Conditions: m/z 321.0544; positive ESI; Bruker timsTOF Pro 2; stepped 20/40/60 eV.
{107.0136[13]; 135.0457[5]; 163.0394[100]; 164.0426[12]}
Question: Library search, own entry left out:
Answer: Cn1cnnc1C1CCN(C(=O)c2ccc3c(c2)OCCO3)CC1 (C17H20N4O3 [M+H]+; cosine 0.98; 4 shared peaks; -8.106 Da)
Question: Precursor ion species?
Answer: [M+H]+
Question: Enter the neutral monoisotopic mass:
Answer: 320.0467
Question: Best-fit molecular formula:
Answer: C14H12N2O5S
Question: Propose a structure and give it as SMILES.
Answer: O=C(NCc1nc(C(=O)O)cs1)c1ccc2c(c1)OCCO2
Question: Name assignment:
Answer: 2-{[(2,3-dihydro-1,4-benzodioxin-6-yl)formamido]methyl}-1,3-thiazole-4-carboxylic acid
